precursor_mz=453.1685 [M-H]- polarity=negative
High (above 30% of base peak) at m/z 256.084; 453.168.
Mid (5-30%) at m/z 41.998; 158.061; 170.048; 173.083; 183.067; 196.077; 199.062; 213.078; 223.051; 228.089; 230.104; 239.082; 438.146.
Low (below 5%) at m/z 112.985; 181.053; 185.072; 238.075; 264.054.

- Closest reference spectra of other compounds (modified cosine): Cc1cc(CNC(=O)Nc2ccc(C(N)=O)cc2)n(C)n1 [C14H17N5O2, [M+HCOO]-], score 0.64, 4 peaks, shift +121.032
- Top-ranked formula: C25H22N6O3
- Main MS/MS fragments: 256.084 C12H10N5O2-, 223.051 C13H7N2O2-, 213.078 C11H9N4O-, 199.062 C10H7N4O-, 196.077 C13H10NO-, 183.067 C10H7N4-, 173.083 C9H9N4-, 41.998 CNO-
- Functional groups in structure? amide; imide; urea; benzene ring
- Canonical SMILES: c1(NC(=O)CN2C(=O)NC(C)(c3ccc4ccccc4c3)C2=O)ccc(-c2n[nH]c(C)n2)cc1
- Instrument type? Orbitrap ID-X
- CE: NCE 20/45/60 merged
